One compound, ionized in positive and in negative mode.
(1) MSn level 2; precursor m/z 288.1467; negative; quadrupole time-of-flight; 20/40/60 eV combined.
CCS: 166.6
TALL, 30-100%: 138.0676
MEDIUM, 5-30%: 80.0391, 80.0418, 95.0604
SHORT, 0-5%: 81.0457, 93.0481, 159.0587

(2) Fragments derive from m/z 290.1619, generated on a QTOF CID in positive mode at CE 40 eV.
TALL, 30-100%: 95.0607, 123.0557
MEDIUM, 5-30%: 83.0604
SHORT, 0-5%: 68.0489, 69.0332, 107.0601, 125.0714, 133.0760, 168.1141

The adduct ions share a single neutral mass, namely 289.1540 from 288.1467 as [M-H]-, 289.1546 from 290.1619 as [M+H]+.
What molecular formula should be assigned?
C14H19N5O2
Major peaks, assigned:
from the [M-H]- precursor, 138.0676 C6H8N3O-; 95.0604 C5H7N2-; 81.0457 C4H5N2-; 80.0391 C4H4N2-
Q: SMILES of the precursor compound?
Cc1cnn(C2C(O)CC2NC(=O)Cc2nc[nH]c2C)c1
